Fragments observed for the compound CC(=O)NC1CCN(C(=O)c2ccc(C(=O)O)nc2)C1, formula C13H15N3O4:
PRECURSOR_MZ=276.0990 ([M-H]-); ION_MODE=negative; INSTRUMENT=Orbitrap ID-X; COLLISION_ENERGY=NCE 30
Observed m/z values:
41.0028 2 C2HO-
41.9981 17 CNO-
58.0293 100 C2H4NO-
98.0606 6 C5H8NO-
121.0402 9 C6H5N2O-
135.0556 2 C7H7N2O-
173.0713 6 C10H9N2O-
190.0980 10 C10H12N3O-
204.0770 3 C10H10N3O2-
232.1083 9 C12H14N3O2-
